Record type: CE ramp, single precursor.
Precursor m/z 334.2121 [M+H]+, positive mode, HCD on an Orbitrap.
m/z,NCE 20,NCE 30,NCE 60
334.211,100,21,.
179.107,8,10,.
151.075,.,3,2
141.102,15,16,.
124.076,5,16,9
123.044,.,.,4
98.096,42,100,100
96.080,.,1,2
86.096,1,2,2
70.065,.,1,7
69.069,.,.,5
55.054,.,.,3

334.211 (C18H28N3O3+) rules the low-energy spectrum, and 98.096 (C6H12N+) rules the high-energy one.
{"fragments": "141.102 C7H13N2O+, 124.076 C7H10NO+, 98.096 C6H12N+", "formula": "C18H27N3O3", "smiles": "C(=O)(CN1CCCCC1)NN=Cc1ccc(OCC)c(OCC)c1", "name": "N'-(3,4-diethoxybenzylidene)-2-(1-piperidinyl)acetohydrazide"}
